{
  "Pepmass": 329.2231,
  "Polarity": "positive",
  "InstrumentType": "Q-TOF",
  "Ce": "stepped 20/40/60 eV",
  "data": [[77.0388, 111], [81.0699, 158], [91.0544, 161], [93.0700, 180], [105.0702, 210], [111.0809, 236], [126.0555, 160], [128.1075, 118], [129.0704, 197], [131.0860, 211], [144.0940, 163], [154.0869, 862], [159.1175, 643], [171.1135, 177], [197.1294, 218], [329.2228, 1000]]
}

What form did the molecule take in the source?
[M+H]+
Molecular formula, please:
C20H28N2O2
Write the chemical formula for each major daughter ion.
197.1294 C10H17N2O2+; 159.1175 C12H15+; 154.0869 C8H12NO2+; 131.0860 C10H11+; 129.0704 C10H9+; 111.0809 C7H11O+; 105.0702 C8H9+; 93.0700 C7H9+
What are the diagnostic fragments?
91.0544 = benzyl/tropylium
What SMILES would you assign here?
Cc1cccc(C2CC2C(C)NC(=O)N2CCC3(CCOC3)C2)c1
